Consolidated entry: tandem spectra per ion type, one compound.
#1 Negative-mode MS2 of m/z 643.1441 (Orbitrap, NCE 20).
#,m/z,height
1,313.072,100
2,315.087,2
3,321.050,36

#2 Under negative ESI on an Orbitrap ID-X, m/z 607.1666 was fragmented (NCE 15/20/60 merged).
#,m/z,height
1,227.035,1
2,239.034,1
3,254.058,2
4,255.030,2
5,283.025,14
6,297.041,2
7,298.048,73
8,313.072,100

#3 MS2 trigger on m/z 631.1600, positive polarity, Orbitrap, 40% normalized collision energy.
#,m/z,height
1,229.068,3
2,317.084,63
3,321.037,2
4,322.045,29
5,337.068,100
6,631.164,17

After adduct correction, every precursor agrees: 608.1747 from 643.1441 as [M+Cl]-; 608.1739 from 607.1666 as [M-H]-; 608.1708 from 631.1600 as [M+Na]+.
1. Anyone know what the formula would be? C28H32O15
2. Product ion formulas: from the [M+Cl]- precursor, 313.072 C17H13O6-
3. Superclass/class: Phenylpropanoids and polyketides > Isoflavonoids
4. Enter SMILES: COc1ccc(-c2coc3cc(OC4OC(COC5OCC(O)C(O)C5O)C(O)C(O)C4O)c(OC)c(O)c3c2=O)cc1
5. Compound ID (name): Kakkalide
6. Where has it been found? Pueraria montana
